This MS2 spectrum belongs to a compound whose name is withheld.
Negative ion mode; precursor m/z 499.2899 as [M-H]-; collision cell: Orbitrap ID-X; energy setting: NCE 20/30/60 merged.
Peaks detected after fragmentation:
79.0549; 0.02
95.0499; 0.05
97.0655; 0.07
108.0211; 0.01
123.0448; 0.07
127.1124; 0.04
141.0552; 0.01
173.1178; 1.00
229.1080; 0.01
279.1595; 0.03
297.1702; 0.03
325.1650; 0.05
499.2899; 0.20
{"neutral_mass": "500.2985", "formula": "C26H44O9", "class": "Fatty acids and conjugates", "np_class": "Polyketides; Linear polyketides; Open-chain polyketides", "smiles": "CC(=CC(=O)OCCCCCCCCC(=O)O)CC1OCC(CC2OC2C(C)C(C)O)C(O)C1O", "name": "Mupirocin", "main_genus": "Pseudomonas"}
